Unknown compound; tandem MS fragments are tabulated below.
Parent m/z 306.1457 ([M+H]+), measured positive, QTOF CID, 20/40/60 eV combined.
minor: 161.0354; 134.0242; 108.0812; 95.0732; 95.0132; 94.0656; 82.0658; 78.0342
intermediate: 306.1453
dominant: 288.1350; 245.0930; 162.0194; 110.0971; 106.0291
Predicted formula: C15H19N3O4. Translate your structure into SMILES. CN1CCC(O)(CNC(=O)c2ncoc2-c2ccco2)CC1.
